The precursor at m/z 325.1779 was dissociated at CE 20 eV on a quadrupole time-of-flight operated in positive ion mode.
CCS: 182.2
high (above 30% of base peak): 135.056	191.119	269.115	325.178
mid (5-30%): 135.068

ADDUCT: [M+H]+
CANDIDATE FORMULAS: C15H29ClO5 (+0.8 ppm), C16H24F4O2 (-1.9 ppm), C17H20N6O (+2.4 ppm), C14H24N6OS (-8.0 ppm), C19H29ClS (+8.6 ppm); 35 CHNOPSFCl formulas within 10 ppm
FORMULA: C17H20N6O
SMILES: CC(C)(C)n1nc(C(=O)Nc2ccnc3ccnn23)cc1C1CC1
